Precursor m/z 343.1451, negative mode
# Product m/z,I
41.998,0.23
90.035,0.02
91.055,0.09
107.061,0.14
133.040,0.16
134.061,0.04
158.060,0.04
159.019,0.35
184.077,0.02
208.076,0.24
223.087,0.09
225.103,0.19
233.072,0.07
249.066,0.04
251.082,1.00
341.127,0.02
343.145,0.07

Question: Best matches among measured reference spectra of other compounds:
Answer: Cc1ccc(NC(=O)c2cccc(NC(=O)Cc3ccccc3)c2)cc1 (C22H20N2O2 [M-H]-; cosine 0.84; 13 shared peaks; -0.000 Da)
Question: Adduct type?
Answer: [M-H]-
Question: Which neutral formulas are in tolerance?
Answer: C22H20N2O2 (-0.3 ppm), C15H25F4O2P (-1.3 ppm), C14H24N4O4S (+1.6 ppm), C16H26Cl2N4 (-3.1 ppm); 31 CHNOPSFCl formulas within 5 ppm
Question: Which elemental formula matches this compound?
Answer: C22H20N2O2
Question: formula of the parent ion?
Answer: C22H19N2O2-
Question: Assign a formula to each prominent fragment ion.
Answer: 251.082 C15H11N2O2-, 208.076 C14H10NO-, 159.019 C8H3N2O2-
Question: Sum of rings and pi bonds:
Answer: 14
Question: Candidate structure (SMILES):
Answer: Cc1ccc(C(=O)Nc2cccc(NC(=O)c3ccc(C)cc3)c2)cc1
Question: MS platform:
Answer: Orbitrap ID-X
Question: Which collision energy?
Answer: 60% (normalized)
